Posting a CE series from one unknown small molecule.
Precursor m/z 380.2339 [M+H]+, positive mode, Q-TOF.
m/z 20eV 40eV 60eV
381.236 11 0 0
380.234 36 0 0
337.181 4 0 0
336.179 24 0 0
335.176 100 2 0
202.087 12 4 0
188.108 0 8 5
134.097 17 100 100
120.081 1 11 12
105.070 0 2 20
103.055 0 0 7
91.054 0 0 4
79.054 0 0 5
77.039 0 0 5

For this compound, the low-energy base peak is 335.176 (C21H23N2O2+) and the high-energy base peak is 134.097 (C9H12N+).
1. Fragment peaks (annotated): 335.176 C21H23N2O2+, 202.087 C12H12NO2+, 134.097 C9H12N+, 120.081 C8H10N+, 105.070 C8H9+
2. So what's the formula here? C23H29N3O2
3. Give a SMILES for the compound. Cc1cccc(N2CC(C(=O)NCC(c3ccccc3)N(C)C)CC2=O)c1C
